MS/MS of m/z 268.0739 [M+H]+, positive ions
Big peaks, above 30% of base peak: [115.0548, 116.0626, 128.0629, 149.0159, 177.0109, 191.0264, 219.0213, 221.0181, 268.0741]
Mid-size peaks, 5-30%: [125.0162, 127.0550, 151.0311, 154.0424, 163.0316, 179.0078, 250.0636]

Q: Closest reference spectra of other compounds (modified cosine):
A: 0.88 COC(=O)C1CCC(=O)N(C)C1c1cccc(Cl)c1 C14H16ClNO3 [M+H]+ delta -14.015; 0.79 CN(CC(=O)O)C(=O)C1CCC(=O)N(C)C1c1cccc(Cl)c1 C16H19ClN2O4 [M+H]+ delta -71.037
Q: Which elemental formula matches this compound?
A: C13H14ClNO3
Q: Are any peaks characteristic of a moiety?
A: 125.0162 = chlorobenzyl
Q: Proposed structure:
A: CN1C(=O)CCC(C(=O)O)C1c1cccc(Cl)c1
Q: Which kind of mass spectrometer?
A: Bruker timsTOF Pro 2
Q: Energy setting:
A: 20/40/60 eV combined
Q: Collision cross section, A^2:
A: 159.8
